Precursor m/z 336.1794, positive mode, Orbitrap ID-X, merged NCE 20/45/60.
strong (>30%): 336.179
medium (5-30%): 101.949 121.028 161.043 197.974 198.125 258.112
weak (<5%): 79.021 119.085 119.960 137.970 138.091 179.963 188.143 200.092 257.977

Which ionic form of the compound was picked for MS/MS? [M+Na]+. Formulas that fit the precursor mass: C17H23N5O (-0.3 ppm), C14H24FN5O2 (-3.9 ppm), C16H27NO5 (+4.0 ppm), C14H29F2NO2S (+4.7 ppm); 9 CHNOPSFCl formulas within 5 ppm. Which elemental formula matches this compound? C17H23N5O. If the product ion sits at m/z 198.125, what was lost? C5H6N4O. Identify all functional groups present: urea, benzene ring, pyrrolidine. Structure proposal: Cc1ccc(C2CCN(C(=O)Nc3nc(C)n(C)n3)C2)c(C)c1. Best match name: N-(1,5-dimethyl-1H-1,2,4-triazol-3-yl)-3-(2,4-dimethylphenyl)pyrrolidine-1-carboxamide.
